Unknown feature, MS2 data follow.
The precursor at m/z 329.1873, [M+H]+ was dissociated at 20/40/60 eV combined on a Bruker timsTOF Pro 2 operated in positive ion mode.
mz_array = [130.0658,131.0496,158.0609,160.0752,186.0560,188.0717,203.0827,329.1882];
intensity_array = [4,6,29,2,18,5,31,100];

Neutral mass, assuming [M+H]+: 329.1873 - 1.0073 = 328.1800 Da.
37 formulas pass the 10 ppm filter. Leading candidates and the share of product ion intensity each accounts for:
C10H29N6O2PS -3.1 ppm, 38%
C10H26FN6O3P +3.7 ppm, 57%
C19H24N2O3 +4.1 ppm, 97%
C9H22F2N8O3 +5.3 ppm, 87%
C14H25ClN6O +6.7 ppm, 57%
C19H24N2O3 was retained as the molecular formula: +4.1 ppm, RDBE 9, best fragment agreement.
Key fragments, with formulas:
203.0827 C11H11N2O2+, loss of C8H14O
188.0717 C11H10NO2+, loss of C8H15NO
186.0560 C11H8NO2+, loss of C8H17NO
158.0609 C10H8NO+, loss of C9H17NO2
130.0658 C9H8N+, loss of C10H17NO3
We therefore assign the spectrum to Cc1nc2ccc(O)cc2cc1C(=O)NC(C1CC1)C(C)(C)CO, a compound of formula C19H24N2O3.
Note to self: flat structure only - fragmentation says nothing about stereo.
